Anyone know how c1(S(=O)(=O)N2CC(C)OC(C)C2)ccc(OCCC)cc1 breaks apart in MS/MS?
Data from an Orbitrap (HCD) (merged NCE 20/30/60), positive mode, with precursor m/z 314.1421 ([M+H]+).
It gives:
41.0385 6 C3H5+
43.0541 7 C3H7+
65.0383 23 C5H5+
70.0648 7 C4H8N+
79.0539 6 C6H7+
91.0539 7 C7H7+
98.0962 42 C6H12N+
109.0281 23
111.0438 15
114.0911 18 C6H12NO+
153.0907 6
156.9950 28 C6H5O3S+
199.0421 100 C9H11O3S+
314.1421 26 C15H24NO4S+
